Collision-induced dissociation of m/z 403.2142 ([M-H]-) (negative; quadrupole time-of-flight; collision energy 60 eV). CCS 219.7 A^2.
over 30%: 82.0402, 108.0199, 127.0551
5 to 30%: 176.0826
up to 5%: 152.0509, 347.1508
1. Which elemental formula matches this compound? C24H28N4O2
2. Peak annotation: 127.0551 C10H7-, 108.0199 C4H2N3O-, 82.0402 C3H4N3-
3. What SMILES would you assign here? CC(C)(C)n1ccc(NC(=O)C2CCN(C(=O)c3cccc4ccccc34)CC2)n1
